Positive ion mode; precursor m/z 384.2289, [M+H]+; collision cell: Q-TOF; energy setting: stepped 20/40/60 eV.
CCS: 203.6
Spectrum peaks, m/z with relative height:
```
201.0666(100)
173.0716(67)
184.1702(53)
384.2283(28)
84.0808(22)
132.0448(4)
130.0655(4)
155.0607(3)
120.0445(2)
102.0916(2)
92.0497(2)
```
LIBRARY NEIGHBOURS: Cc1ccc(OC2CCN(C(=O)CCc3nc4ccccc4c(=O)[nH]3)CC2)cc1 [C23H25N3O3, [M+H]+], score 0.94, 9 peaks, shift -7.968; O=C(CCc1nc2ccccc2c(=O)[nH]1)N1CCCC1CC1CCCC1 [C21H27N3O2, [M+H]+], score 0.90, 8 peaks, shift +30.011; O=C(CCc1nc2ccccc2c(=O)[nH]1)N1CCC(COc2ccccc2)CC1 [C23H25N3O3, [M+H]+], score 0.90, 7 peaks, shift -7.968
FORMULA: C22H29N3O3
SMILES: O=C(CCc1nc2ccccc2c(=O)[nH]1)N1CCC(OC2CCCCC2)CC1
